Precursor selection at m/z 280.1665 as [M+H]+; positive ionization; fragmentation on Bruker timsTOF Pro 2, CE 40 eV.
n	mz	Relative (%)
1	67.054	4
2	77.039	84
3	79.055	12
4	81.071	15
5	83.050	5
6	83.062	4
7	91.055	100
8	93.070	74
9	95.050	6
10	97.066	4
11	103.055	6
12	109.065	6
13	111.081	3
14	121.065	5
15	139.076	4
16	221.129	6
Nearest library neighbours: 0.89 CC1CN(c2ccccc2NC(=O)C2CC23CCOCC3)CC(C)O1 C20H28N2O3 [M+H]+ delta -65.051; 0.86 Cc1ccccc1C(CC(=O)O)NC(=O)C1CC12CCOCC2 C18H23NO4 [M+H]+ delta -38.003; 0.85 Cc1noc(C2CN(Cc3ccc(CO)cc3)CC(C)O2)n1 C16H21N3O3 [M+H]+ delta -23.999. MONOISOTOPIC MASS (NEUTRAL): 279.1583. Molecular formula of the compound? C14H21N3O3. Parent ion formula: C14H22N3O3+. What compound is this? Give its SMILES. CC(=O)NC(C)(C)c1noc(C2CC23CCOCC3)n1.
